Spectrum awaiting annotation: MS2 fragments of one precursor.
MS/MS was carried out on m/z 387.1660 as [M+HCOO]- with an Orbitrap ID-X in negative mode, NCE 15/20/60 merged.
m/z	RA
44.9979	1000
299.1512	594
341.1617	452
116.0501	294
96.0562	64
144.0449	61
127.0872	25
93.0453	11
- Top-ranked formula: C18H22N4O3
- Write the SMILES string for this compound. C(COC)n1cc(CNC(=O)C2Cc3ccccc3N2C(C)=O)cn1
